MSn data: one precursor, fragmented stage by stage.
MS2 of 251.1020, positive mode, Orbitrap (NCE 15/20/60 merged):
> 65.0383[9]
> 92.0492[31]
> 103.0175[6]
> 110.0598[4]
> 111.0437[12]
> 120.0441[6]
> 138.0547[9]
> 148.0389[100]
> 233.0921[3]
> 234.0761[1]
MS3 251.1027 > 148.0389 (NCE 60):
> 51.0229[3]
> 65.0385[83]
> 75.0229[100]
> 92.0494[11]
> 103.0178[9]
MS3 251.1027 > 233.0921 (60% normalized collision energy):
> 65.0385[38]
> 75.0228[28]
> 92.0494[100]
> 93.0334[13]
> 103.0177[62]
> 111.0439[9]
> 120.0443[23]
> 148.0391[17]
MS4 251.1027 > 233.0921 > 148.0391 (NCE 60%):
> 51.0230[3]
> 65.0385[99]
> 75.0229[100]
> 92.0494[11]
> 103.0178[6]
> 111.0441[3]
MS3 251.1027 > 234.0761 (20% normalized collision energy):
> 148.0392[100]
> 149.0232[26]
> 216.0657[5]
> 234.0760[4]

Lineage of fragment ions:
C12H15N2O4+ -(C4H9NO2)-> C8H6NO2+
C12H15N2O4+ -(H2O)-> C12H13N2O3+ -(C4H7NO)-> C8H6NO2+
C12H15N2O4+ -(H3N)-> C12H12NO4+
adduct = [M+H]+
formula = C12H14N2O4
smiles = NC(=O)c1cccc(C(=O)NCCCC(=O)O)c1
